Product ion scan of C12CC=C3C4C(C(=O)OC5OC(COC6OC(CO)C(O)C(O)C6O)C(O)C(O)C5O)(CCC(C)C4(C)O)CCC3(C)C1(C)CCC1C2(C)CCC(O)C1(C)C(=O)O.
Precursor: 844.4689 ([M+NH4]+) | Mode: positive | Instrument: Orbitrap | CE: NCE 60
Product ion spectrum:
199.148 0.541
187.149 0.595
175.149 0.482
173.133 0.526
159.117 0.554
147.117 0.572
145.101 0.662
133.101 0.495
131.086 0.492
121.101 0.473
119.085 1.000
107.085 0.670
105.070 0.488
95.085 0.766
93.070 0.405
85.028 0.478
